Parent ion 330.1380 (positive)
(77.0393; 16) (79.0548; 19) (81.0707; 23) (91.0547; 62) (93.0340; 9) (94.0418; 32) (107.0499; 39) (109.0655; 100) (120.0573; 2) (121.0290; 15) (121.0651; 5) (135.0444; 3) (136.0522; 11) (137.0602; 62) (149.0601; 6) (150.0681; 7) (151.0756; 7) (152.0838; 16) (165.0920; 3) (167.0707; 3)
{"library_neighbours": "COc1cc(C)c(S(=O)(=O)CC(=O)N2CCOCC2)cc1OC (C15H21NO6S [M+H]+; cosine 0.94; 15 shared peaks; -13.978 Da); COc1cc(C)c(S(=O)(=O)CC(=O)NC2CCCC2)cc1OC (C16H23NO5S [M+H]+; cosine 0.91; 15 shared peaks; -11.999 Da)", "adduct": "[M+H]+", "candidate_formulas": "C15H21ClFN3O2 (+0.3 ppm), C15H23NO5S (+3.1 ppm), C14H24N3O2PS (-6.0 ppm); 44 CHNOPSFCl formulas within 10 ppm", "formula": "C15H23NO5S", "rdbe": "5", "smiles": "C(=O)(CS(=O)(=O)c1cc(OC)c(OC)cc1C)N(CC)CC", "instrument": "Bruker timsTOF Pro 2", "collision_energy": "60 eV", "ccs": "174.9"}
